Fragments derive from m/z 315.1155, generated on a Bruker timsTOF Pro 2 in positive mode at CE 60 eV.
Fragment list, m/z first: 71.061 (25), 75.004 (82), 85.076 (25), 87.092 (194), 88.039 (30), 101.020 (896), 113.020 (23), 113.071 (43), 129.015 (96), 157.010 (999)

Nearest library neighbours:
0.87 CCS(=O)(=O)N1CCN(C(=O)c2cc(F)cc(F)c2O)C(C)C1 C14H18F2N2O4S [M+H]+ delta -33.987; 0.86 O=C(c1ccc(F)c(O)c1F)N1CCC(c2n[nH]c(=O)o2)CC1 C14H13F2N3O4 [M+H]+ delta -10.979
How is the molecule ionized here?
[M+H]+
Possible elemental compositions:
C14H16F2N2O4 (+1.3 ppm), C12H21F2O5P (-4.0 ppm), C15H17F3N2S (+5.6 ppm), C12H13F3N6O (-6.6 ppm), C14H16F6O (-7.4 ppm); 52 CHNOPSFCl formulas within 10 ppm
Elemental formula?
C14H16F2N2O4
What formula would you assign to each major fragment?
157.010 C7H3F2O2+; 129.015 C6H3F2O+; 113.071 C5H9N2O+; 101.020 C5H3F2+; 88.039 C3H6NO2+; 87.092 C4H11N2+
Assigned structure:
CCOC(=O)N1CCN(C(=O)c2c(O)cc(F)cc2F)CC1
